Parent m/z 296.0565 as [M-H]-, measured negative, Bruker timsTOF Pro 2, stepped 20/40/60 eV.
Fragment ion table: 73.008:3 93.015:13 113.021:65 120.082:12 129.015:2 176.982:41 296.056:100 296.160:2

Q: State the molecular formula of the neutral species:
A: C14H13F2NO2S
Q: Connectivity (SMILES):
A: Cc1cccc(C)c1NS(=O)(=O)c1ccc(F)c(F)c1
Q: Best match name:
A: N-(2,6-dimethylphenyl)-3,4-difluorobenzene-1-sulfonamide
